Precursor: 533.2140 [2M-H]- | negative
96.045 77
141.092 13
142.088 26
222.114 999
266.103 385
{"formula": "C13H17NO5", "fragments": "266.103 C13H16NO5-; 222.114 C12H16NO3-; 96.045 C5H6NO-", "smiles": "CC1(C(=O)NCc2ccc(C(=O)O)o2)CCCOC1", "instrument": "Bruker timsTOF Pro 2", "collision_energy": "40 eV", "ccs": "226.6"}
